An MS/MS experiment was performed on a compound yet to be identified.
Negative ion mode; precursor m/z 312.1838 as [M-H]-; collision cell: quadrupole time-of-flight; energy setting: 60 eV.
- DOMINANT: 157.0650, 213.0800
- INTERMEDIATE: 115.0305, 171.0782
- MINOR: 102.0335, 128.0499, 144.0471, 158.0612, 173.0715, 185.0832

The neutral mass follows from [M-H]- as 312.1838 + 1.0073 = 313.1911 Da.
Candidates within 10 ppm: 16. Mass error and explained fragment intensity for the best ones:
C14H24FN5O2 -1.0 ppm, 29%
C17H23N5O +2.6 ppm, 100%
C9H27N7O3S +4.7 ppm, 66%
C12H23F4N5 +6.8 ppm, 63%
Preferred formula C17H23N5O -- +2.6 ppm, RDBE 9, strongest fragment support.
The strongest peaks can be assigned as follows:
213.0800 C11H9N4O-, loss of C6H13N
185.0832 C10H9N4-, loss of C7H13NO
Putative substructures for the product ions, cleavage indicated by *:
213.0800 *CN(*)C(=O)c1ccc(-c2nnc(C)[nH]2)cc1
Final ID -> Cc1nnc(-c2ccc(C(=O)N3CCCC(C)C3CN)cc2)[nH]1 | C17H23N5O
